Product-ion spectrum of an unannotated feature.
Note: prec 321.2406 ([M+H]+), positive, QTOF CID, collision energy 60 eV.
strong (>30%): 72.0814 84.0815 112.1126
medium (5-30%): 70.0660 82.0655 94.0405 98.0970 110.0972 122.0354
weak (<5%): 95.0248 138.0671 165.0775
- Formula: C16H28N6O
- Structural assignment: CCN1CCCC1CN(CCN(C)C)C(=O)c1cncnc1N
- Identity: 4-amino-N-[2-(dimethylamino)ethyl]-N-[(1-ethylpyrrolidin-2-yl)methyl]pyrimidine-5-carboxamide
